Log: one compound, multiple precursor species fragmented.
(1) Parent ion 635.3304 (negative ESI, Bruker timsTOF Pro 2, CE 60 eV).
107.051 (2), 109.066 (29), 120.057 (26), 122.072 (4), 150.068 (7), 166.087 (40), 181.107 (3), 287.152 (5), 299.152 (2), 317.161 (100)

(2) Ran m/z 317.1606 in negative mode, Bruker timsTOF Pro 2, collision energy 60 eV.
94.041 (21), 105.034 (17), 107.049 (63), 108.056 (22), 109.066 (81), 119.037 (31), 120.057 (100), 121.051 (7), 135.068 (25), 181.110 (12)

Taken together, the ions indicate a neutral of 318.1688 from 635.3304 as [2M-H]-, 318.1679 from 317.1606 as [M-H]-.
Which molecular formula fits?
C16H22N4O3
Which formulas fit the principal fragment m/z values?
from the [2M-H]- precursor, 317.161 C16H21N4O3-, 166.087 C9H12NO2-, 150.068 C7H8N3O-, 120.057 C6H6N3-, 109.066 C7H9O-
Proposed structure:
CCc1cc(C)c(C(=O)N(C)CC2OCCC2c2ncn[nH]2)o1
Compound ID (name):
5-ethyl-N,3-dimethyl-N-{[(2S,3S)-3-(1H-1,2,4-triazol-5-yl)oxolan-2-yl]methyl}furan-2-carboxamide
